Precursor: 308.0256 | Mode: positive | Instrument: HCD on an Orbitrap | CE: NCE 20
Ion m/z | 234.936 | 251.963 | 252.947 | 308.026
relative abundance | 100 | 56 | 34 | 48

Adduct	[M+H]+
Formula	C9H14IN3O
Fragments	251.963 C5H7IN3O+; 234.936 C5H4IN2O+
Groups	amide; pyrazole
Smiles	CCC(C)NC(=O)c1nn(C)cc1I
Name	N-(sec-butyl)-4-iodo-1-methyl-1H-pyrazole-3-carboxamide
